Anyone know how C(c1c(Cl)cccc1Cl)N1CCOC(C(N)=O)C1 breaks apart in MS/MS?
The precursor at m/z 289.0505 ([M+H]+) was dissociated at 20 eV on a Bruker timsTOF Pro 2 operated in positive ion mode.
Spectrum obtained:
289.051|100 (C12H15Cl2N2O2+), 158.977|71 (C7H5Cl2+), 244.029|31 (C11H12Cl2NO+), 86.060|7 (C4H8NO+), 129.066|5 (C5H9N2O2+), 176.003|2 (C7H8Cl2N+)
CCS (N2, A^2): 158.7
